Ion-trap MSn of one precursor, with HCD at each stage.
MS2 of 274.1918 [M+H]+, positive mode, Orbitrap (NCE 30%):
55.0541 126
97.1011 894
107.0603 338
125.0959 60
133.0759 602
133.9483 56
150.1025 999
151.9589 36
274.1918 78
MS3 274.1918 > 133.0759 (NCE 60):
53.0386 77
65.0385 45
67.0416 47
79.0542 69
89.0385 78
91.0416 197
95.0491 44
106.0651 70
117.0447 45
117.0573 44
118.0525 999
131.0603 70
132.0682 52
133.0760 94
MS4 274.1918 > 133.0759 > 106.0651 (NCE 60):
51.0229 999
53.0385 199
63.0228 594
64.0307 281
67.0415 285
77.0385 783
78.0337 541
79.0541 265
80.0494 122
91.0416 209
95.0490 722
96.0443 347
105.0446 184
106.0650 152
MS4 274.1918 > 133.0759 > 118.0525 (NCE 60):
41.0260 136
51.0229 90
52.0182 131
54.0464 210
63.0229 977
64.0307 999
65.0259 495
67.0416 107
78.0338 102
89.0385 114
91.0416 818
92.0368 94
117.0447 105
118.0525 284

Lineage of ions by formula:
C16H24N3O+ -(C8H15NO)-> C8H9N2+ -(CHN)-> C7H8N+
C16H24N3O+ -(C8H15NO)-> C8H9N2+ -(CH3)-> C7H6N2+
Question: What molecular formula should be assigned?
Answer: C16H23N3O
Question: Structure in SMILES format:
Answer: CC1(C)CCC(C(=O)NC2(c3ncccn3)CCC2)C1
